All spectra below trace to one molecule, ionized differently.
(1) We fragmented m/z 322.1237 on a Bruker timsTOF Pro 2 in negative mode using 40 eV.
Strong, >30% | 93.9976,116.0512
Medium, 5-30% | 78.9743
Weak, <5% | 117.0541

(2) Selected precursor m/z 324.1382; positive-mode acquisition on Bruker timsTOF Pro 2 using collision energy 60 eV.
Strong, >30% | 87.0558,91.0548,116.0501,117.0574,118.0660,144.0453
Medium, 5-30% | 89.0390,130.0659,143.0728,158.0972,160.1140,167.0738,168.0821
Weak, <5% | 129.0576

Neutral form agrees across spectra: 323.1310 from 322.1237 as [M-H]-; 323.1309 from 324.1382 as [M+H]+.
Deduce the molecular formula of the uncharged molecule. C15H21N3O3S
MS2 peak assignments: from the [M-H]- precursor, 116.0512 C8H6N-; 93.9976 CH4NO2S-; 78.9743 HNO2S-
Inferred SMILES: CCCn1c(C(=O)NCCNS(C)(=O)=O)cc2ccccc21
